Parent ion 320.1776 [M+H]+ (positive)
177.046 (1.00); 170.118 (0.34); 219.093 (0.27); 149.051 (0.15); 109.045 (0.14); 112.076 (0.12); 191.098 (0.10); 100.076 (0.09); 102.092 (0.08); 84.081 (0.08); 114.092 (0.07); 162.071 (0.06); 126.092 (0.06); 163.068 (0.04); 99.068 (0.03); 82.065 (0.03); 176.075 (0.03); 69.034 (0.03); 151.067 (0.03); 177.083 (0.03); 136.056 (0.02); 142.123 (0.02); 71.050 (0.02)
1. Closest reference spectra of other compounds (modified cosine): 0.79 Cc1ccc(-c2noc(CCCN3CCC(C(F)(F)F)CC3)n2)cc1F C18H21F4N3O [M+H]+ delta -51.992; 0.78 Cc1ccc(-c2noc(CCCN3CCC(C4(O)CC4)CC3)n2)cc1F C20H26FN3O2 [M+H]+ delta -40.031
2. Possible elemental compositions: C18H26NO2P (+0.7 ppm), C17H22FN3O2 (+2.3 ppm), C12H23ClFN7 (+4.9 ppm); 23 CHNOPSFCl formulas within 10 ppm
3. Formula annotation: C17H22FN3O2
4. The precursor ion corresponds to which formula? C17H23FN3O2+
5. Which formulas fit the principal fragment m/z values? 219.093 C12H12FN2O+, 177.046 C9H6FN2O+, 149.051 C8H6FN2+
6. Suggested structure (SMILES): c1cc(-c2noc(CCCN3CCOC(C)C3)n2)cc(F)c1C
7. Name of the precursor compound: (2S)-4-{3-[3-(3-fluoro-4-methylphenyl)-1,2,4-oxadiazol-5-yl]propyl}-2-methylmorpholine
8. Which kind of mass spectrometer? Bruker timsTOF Pro 2
9. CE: 40 eV
10. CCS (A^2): 171.0
